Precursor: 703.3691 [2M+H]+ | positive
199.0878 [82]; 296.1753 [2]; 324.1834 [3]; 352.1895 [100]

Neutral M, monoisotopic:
351.1808
Which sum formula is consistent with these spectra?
C18H21N7O
Can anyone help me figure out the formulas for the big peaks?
352.1895 C18H22N7O+; 199.0878 C12H11N2O+
Which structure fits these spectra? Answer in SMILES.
Cc1cc(C)n(-c2ccc(C(=O)N3CCCC(c4nnn[nH]4)C3)cc2)n1
Which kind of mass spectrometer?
Bruker timsTOF Pro 2
CE:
stepped 20/40/60 eV
CCS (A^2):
260.4
